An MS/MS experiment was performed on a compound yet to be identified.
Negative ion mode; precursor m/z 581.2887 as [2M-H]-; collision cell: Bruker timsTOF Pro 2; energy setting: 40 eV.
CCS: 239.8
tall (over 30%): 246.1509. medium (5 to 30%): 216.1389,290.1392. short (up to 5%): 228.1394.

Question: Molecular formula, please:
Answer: C16H21NO4
Question: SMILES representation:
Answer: CCC(NC(=O)C1CCCOC1)(C(=O)O)c1ccccc1
Question: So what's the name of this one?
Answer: 2-[(oxan-3-yl)formamido]-2-phenylbutanoic acid
